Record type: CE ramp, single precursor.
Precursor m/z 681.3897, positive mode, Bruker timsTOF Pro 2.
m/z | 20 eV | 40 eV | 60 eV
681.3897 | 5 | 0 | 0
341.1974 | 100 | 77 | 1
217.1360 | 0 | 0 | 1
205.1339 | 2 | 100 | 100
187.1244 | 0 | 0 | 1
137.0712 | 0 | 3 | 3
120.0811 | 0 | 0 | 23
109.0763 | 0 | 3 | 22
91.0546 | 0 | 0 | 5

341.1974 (C19H25N4O2+) rules the low-energy spectrum, and 205.1339 (C12H17N2O+) rules the high-energy one.
1. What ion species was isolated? [2M+H]+
2. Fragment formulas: 341.1974 C19H25N4O2+, 205.1339 C12H17N2O+, 120.0811 C8H10N+, 109.0763 C6H9N2+
3. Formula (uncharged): C19H24N4O2
4. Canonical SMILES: Cc1n[nH]c(C)c1CC(=O)N(C)C1CCN(Cc2ccccc2)C1=O
